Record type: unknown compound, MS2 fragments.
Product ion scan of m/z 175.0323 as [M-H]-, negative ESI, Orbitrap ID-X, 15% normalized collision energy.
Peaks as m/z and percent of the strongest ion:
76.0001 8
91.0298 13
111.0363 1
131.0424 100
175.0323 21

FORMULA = C6H6F2N2O2
SMILES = O=C(O)c1cn(C)nc1C(F)F
NAME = 3-(DIFLUOROMETHYL)-1-METHYL-1H-PYRAZOLE-4-CARBOXYLIC ACID
